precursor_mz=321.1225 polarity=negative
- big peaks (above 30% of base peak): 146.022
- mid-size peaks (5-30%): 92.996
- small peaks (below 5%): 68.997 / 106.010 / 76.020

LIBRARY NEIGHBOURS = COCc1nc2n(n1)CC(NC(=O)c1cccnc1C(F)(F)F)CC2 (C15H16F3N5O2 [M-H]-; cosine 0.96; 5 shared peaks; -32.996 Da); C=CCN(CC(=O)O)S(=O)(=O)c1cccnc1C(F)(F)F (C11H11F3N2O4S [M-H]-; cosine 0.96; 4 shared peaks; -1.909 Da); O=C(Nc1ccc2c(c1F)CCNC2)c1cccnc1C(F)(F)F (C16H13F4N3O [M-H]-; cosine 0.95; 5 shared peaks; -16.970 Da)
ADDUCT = [M-H]-
CANDIDATE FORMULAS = C12H23FN4OS2 (+0.1 ppm), C12H23N2O6P (+1.3 ppm), C17H17F3N2O (+1.5 ppm), C15H14N8O (+2.2 ppm), C7H15F5N8O (+2.7 ppm); 48 CHNOPSFCl formulas within 10 ppm
FORMULA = C17H17F3N2O
FRAGMENTS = 146.022 C6H3F3N-, 68.997 CF3-
SMILES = C(=O)(NCCc1c(C)cccc1C)c1cccnc1C(F)(F)F
INSTRUMENT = Bruker timsTOF Pro 2
COLLISION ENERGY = 60 eV
CCS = 174.0
